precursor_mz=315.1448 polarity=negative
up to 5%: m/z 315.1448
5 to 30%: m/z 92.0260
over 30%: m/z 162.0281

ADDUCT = [M-H]-
FORMULA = C14H19F3N4O
SMILES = CC(C)(C)C1NC(=O)CCC1Nc1nccc(C(F)(F)F)n1
INSTRUMENT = Bruker timsTOF Pro 2
COLLISION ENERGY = 40 eV
CCS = 170.5
